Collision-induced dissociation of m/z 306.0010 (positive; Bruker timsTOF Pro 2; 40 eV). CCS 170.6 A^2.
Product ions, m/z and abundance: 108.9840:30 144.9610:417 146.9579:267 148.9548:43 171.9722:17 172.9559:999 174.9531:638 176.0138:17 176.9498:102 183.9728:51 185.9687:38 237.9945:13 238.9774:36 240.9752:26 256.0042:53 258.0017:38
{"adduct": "[M+H]+", "formula": "C11H7Cl2F2N3O", "smiles": "c1c(NC(=O)c2cc(Cl)cc(Cl)c2)cnn1C(F)F"}
